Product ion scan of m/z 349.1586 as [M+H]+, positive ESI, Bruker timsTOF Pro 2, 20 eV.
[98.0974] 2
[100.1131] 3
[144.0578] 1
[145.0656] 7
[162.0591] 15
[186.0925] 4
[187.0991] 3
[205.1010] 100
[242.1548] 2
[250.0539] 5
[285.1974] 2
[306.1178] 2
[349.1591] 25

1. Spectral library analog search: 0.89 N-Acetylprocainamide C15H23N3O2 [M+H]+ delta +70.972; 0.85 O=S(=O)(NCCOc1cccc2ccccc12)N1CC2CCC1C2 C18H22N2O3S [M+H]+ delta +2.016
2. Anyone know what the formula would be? C18H24N2O3S
3. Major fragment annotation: 250.0539 C12H12NO3S+, 187.0991 C12H13NO+, 186.0925 C12H12NO+, 162.0591 C6H12NO2S+, 145.0656 C10H9O+
4. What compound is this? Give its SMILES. O=S(=O)(NCCOc1cccc2ccccc12)N1CCCCCC1
